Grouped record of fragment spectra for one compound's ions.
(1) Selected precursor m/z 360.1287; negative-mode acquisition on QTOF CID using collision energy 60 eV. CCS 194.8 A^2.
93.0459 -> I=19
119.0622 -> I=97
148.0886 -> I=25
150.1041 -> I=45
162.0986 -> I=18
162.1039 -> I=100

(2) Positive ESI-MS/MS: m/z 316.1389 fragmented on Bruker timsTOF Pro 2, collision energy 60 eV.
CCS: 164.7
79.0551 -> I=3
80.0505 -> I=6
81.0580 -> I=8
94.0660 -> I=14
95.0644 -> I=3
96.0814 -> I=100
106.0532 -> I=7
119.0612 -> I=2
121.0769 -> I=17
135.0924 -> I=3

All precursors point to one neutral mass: 315.1305 from 360.1287 as [M+HCOO]-; 315.1316 from 316.1389 as [M+H]+.
Q: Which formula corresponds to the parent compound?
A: C13H16F3N5O
Q: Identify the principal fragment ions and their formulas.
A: from the [M+H]+ precursor, 96.0814 C6H10N+
Q: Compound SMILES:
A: FC(F)(F)Cc1noc(CN2CCC(c3ncc[nH]3)CC2)n1
